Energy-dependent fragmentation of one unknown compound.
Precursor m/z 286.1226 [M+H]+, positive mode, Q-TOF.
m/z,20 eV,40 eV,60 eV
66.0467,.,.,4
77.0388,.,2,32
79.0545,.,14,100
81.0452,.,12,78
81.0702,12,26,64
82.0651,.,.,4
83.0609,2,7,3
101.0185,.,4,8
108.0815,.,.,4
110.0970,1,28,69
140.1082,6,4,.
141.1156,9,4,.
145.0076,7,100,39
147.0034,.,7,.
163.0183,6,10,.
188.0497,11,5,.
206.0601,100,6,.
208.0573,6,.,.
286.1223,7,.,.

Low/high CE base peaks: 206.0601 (C6H12N3O3S+) / 79.0545 (C6H7+).
{"formula": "C12H19N3O3S", "smiles": "Cn1cnc(S(=O)(=O)N2CCOC3(CCCC3)C2)c1"}
